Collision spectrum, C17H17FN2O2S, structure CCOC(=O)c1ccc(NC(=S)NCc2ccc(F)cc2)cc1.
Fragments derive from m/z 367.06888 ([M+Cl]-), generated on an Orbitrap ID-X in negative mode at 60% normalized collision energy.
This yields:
164.07075; 999 | 135.03180; 705 | 136.03964; 171 | 91.04211; 137 | 92.04989; 67 | 166.01213; 24
